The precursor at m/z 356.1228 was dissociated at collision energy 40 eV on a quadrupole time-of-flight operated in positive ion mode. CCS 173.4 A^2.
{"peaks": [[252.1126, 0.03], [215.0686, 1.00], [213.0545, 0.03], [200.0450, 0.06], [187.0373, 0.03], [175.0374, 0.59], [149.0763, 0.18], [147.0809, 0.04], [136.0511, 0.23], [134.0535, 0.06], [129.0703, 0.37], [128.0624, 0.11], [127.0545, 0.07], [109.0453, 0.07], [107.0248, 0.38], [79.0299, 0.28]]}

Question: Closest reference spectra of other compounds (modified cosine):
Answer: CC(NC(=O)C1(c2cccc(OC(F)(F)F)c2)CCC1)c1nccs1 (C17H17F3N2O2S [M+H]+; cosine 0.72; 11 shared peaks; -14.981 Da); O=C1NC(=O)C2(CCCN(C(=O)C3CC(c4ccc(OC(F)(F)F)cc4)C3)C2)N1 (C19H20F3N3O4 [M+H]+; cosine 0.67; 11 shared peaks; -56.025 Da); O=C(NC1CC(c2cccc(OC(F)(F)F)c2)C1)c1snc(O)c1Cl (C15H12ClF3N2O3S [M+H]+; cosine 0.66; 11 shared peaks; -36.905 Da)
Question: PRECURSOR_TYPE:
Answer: [M+H]+
Question: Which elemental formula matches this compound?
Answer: C16H16F3N3O3
Question: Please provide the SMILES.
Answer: O=C(NCC(CO)Cc1cccc(OC(F)(F)F)c1)c1cnccn1
